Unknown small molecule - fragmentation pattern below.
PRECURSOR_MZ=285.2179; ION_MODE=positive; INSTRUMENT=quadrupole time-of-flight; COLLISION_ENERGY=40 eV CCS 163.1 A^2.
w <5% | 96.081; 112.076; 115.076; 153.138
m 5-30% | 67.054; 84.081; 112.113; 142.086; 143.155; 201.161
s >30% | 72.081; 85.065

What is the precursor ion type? [M+H]+. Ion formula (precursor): C15H29N2O3+. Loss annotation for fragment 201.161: C5H8O. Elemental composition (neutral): C15H28N2O3. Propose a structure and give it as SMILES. C1COC(COCC(=O)N2CCC(CN(C)CC)C2)C1. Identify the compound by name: 1-(3-{[ethyl(methyl)amino]methyl}pyrrolidin-1-yl)-2-[(oxolan-2-yl)methoxy]ethan-1-one.
